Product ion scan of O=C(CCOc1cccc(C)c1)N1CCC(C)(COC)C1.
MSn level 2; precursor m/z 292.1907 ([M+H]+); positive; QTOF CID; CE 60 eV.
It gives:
98.097; 28 / 96.081; 12 / 91.055; 100 / 84.081; 11 / 82.066; 12 / 81.070; 30 / 79.055; 34 / 77.039; 17
